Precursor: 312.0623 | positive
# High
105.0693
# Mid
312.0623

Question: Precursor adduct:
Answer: [M+H]+
Question: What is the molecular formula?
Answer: C16H13N3S2
Question: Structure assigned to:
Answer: 3-[(3-methylbenzyl)sulfanyl][1,2,4]triazolo[3,4-b][1,3]benzothiazole
Question: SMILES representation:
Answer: Cc1cccc(CSc2nnc3sc4ccccc4n23)c1
Question: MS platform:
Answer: Orbitrap ID-X
Question: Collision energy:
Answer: NCE 20
